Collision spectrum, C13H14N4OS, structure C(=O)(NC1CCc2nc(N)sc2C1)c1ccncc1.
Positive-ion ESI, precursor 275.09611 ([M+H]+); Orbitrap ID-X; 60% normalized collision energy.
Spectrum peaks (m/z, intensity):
+++, >30%: 111.02619	153.04802 [C7H9N2S+]	94.06503	67.05410	126.03713 [C6H8NS+]
++, 5-30%: 95.04903	127.03237 [C5H7N2S+]	151.03241 [C7H7N2S+]
